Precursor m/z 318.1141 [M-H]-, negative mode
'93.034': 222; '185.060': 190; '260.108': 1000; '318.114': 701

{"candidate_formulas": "C14H23Cl2N3O (-1.4 ppm), C20H17NO3 (+1.7 ppm), C12H18F5NO3 (+2.2 ppm), C15H18ClN5O (+4.4 ppm); 25 CHNOPSFCl formulas within 5 ppm", "formula": "C20H17NO3", "fragments": "93.034 C6H5O-", "groups": "amide; benzene ring", "smiles": "O=C(COc1ccccc1)Nc1ccc(Oc2ccccc2)cc1", "instrument": "Orbitrap ID-X", "collision_energy": "NCE 20"}
